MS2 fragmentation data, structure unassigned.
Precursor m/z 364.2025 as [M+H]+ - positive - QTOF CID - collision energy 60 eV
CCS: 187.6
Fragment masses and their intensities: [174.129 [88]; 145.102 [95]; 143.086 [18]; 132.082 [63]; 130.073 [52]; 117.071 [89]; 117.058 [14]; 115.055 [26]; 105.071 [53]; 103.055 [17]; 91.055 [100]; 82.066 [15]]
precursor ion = C22H26N3O2+
formula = C22H25N3O2
rdbe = 12
smiles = CCn1c(CN2CCC(C)(c3ccccc3)C2)nc2cc(C(=O)O)ccc21
